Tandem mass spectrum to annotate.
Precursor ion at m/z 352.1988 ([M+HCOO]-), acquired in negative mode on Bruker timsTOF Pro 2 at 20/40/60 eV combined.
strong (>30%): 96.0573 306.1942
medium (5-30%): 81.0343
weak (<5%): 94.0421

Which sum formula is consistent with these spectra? C15H25N5O2
Q: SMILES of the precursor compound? CC(C)CC(=O)N1CCC(NC(=O)Nc2ccnn2C)CC1
Compound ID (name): 3-(1-methyl-1H-pyrazol-5-yl)-1-[1-(3-methylbutanoyl)piperidin-4-yl]urea
